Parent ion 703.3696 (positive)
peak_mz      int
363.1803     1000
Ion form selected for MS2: [2M+Na]+. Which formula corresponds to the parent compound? C19H24N4O2. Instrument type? Bruker timsTOF Pro 2. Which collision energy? 20 eV. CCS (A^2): 268.7.
